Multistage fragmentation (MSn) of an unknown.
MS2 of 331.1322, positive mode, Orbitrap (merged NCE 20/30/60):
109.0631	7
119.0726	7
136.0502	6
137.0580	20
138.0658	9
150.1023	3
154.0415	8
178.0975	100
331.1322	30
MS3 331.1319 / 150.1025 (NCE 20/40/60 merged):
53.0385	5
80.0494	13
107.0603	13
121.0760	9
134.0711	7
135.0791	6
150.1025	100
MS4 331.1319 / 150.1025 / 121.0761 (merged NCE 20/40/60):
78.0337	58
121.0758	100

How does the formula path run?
C17H20ClN4O+, minus C9H8ClNO gives C8H12N3+, minus CH3N gives C7H9N2+
ADDUCT	[M+H]+
FORMULA	C17H19ClN4O
SMILES	O=c1c(N2CCN(c3ccccc3Cl)CC2)nccn1C1CC1
